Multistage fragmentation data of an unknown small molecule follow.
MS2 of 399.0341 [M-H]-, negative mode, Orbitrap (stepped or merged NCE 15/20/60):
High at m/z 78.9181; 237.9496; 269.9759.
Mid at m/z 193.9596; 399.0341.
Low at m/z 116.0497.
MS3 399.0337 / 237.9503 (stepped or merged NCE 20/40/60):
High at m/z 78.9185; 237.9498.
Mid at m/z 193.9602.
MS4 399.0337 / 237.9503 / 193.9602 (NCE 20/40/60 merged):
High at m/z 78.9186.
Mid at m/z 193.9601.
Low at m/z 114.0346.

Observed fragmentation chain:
C19H16BrN2O3-, minus C10H11NO gives C9H5BrNO2-, minus CO2 gives C8H5BrN-
Anyone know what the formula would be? C19H17BrN2O3. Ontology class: Benzene and substituted derivatives / Benzoic acids and derivatives. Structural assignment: O=C(OC)C(Cc1c[nH]c2ccccc12)NC(=O)c1ccc(Br)cc1.
